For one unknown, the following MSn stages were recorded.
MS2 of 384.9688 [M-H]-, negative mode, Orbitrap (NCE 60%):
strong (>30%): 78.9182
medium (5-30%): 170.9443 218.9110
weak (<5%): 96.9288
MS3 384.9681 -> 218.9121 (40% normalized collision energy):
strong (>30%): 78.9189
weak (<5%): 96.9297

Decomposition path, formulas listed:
C14H14BrN2O2S2- -(C8H10N2S)-> C6H4BrO2S-
Composition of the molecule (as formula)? C14H15BrN2O2S2. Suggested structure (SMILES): c1(C(=NNS(=O)(=O)c2ccc(Br)cc2)C(C)C)cccs1.
